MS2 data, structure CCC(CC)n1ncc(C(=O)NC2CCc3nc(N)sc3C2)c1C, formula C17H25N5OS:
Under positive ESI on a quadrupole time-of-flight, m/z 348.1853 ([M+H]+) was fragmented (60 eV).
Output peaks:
  x 77.039 I 6
  x 94.066 I 5
  x 109.041 I 100
  x 111.027 I 18
  x 126.038 I 9
  x 127.033 I 4
  x 151.032 I 3
  x 153.049 I 15
Ion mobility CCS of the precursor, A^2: 197.2
